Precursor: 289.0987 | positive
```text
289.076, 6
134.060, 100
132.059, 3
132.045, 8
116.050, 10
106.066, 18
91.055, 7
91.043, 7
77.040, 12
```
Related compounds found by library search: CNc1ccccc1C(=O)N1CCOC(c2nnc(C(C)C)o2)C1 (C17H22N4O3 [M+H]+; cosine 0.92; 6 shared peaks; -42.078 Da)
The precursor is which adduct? [M+H]+
Formulas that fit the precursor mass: C17H17ClO2 (-1.0 ppm), C15H13FN2O3 (+1.4 ppm), C12H17ClF4O (+3.5 ppm); 48 CHNOPSFCl formulas within 10 ppm
Q: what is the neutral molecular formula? C15H13FN2O3
Structural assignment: CNc1ccccc1C(=O)Nc1ccc(F)c(C(=O)O)c1
Instrument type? Bruker timsTOF Pro 2
Which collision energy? stepped 20/40/60 eV
CCS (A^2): 230.6
